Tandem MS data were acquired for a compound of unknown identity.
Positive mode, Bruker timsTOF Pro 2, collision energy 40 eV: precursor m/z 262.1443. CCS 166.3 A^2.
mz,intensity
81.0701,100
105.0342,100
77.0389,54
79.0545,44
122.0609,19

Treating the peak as [M+H]+ leaves a neutral of 262.1443 - 1.0073 = 261.1370 Da.
For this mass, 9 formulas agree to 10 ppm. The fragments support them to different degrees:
C15H19NO3 +2.0 ppm, 100%
C12H20FNO4 -2.3 ppm, 83%
C8H16FN7O2 +7.9 ppm, 100%
Tied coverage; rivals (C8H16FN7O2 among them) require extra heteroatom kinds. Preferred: C15H19NO3, +2.0 ppm, RDBE 7.
The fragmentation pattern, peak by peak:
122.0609 C7H8NO+, loss of C8H12O2
105.0342 C7H5O+, loss of C8H15NO2; benzoyl
81.0701 C6H9+, loss of C9H11NO3
79.0545 C6H7+, loss of C9H13NO3
77.0389 C6H5+, loss of C9H15NO3; phenyl
Match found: C15H19NO3 / COC(=O)C1CCC(NC(=O)c2ccccc2)CC1
Record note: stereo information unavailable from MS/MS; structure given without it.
